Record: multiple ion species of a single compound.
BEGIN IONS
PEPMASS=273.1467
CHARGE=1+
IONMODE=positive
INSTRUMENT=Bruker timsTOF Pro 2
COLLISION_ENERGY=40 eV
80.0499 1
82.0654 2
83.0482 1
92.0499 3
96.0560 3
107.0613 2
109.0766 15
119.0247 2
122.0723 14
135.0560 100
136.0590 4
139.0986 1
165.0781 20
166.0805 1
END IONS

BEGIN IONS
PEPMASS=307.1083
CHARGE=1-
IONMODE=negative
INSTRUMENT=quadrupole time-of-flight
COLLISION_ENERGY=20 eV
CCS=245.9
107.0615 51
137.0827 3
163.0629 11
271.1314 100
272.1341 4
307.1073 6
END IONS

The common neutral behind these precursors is 272.1394 from 273.1467 as [M+H]+; 272.1389 from 307.1083 as [M+Cl]-.
What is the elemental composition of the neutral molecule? C13H16N6O. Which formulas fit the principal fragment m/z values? from the [M+Cl]- precursor, 271.1314 C13H15N6O-, 163.0629 C7H7N4O-, 107.0615 C6H7N2-. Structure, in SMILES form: Cc1ccc(NC(=O)NC2CCc3ncnn3C2)cn1.
